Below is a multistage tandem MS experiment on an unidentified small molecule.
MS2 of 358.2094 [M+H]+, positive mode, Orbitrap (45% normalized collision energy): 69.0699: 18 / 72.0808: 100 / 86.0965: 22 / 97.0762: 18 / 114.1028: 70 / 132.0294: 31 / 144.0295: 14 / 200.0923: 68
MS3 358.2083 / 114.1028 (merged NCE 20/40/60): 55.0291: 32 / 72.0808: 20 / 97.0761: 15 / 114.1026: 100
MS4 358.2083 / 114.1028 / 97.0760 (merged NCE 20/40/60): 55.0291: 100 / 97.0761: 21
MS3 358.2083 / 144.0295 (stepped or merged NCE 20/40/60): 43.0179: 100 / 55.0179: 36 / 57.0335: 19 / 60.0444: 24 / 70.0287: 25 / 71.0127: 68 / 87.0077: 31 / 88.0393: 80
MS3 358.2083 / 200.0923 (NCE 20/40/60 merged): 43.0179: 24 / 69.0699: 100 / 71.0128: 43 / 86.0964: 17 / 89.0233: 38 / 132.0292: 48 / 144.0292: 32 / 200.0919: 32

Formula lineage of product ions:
C15H28N5O5+, minus C10H16N2O5 gives C5H12N3+, minus H3N gives C5H9N2+
C15H28N5O5+, minus C10H22N4O gives C5H6NO4+
C15H28N5O5+, minus C6H14N4O gives C9H14NO4+
{"formula": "C15H27N5O5", "smiles": "CC(C)CC(NC(=O)C1OC1C(=O)O)C(=O)NCCCCN=C(N)N", "name": "(2S,3S)-3-[[(2S)-1-(4-carbamimidamidobutylamino)-4-methyl-1-oxopentan-2-yl]carbamoyl]oxirane-2-carboxylic acid"}
